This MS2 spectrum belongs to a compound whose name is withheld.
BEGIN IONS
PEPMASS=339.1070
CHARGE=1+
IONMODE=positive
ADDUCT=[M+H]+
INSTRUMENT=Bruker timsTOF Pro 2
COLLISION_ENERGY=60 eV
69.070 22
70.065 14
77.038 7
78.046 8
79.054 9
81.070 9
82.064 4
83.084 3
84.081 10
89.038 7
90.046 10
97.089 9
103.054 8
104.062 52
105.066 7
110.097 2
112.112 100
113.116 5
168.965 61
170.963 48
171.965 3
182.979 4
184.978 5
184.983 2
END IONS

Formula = C16H23BrN2O
Smiles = CC1CC(NC(=O)CCc2ccc(Br)cc2)CCN1C
